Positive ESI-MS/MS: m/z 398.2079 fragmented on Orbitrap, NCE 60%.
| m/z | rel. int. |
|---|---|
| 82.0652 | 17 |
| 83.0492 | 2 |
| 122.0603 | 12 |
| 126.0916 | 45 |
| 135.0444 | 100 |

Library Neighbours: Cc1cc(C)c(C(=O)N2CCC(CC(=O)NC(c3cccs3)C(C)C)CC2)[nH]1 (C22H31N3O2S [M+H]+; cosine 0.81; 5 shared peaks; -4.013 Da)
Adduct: [M+H]+
Candidate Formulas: C17H30F3N3O2S (-1.2 ppm), C22H27N3O4 (+1.2 ppm), C15H29F6N3S (+5.0 ppm); 35 CHNOPSFCl formulas within 5 ppm
Formula: C22H27N3O4
Diagnostic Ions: 135.0444 = methylenedioxybenzyl or methoxybenzoyl
Groups: amide; benzene ring; piperidine
Name: N-[(2H-1,3-BENZODIOXOL-5-YL)METHYL]-2-[1-(3,5-DIMETHYL-1H-PYRROLE-2-CARBONYL)PIPERIDIN-4-YL]ACETAMIDE
Smiles: Cc1cc(C)c(C(=O)N2CCC(CC(=O)NCc3ccc4c(c3)OCO4)CC2)[nH]1
